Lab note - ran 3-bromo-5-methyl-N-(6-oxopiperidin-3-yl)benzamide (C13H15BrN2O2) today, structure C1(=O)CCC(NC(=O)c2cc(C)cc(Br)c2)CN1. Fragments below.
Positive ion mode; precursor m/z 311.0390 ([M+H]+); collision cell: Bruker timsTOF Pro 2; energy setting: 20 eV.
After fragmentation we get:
98.0609 5 C5H8NO+
99.0446 5
116.0713 5
196.9606 100 C8H6BrO+
293.0294 6 C13H14BrN2O+
294.0131 48 C13H13BrNO2+
311.0399 50 C13H16BrN2O2+
